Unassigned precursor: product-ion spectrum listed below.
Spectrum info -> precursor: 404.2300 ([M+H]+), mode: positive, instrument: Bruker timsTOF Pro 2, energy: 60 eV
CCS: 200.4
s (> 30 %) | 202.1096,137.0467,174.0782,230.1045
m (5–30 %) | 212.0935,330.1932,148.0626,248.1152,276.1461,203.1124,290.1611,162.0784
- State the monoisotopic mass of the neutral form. 403.2220
- Can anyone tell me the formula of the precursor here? C20H30N5O4+
- What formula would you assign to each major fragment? 230.1045 C11H12N5O+, 202.1096 C10H12N5+, 174.0782 C8H8N5+
- Fragment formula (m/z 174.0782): C8H8N5+
- The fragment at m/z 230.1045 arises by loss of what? C9H18O3
- Formula: C20H29N5O4
- Double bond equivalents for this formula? 9
- Which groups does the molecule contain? ester, alcohol, aniline nitrogen, piperidine, imidazole, pyrimidine
- SMILES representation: C(=O)(OCC)C1CCCN(c2ncnc3c2ncn3CC(CO)C2CCOC2)C1
